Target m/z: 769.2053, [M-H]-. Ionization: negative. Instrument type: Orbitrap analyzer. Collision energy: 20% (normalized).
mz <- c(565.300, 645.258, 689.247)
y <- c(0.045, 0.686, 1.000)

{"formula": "C31H46O18S2", "groups": "carboxylic acid, ester, alcohol, sulfate ester", "smiles": "C(O)C1OC(OC2CC(C(=O)O)(C(=O)O)C3CCC45CC(CCC4C3(C)C2)C(=C)C5O)C(OC(=O)CC(C)C)C(OS(=O)(=O)O)C1OS(=O)(=O)O", "name": "Carboxyatractyloside", "reported_from": "Carlina gummifera, Xanthium strumarium"}
